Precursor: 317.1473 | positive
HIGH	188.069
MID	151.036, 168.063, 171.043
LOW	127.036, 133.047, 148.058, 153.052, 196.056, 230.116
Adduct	[M+H]+
Neutral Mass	316.1399
Formula	C15H19F3N2O2
Smiles	CCCNC(=O)C(C)(NC(C)=O)c1cccc(C(F)(F)F)c1
Instrument	Bruker timsTOF Pro 2
Collision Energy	60 eV
Ccs	169.0
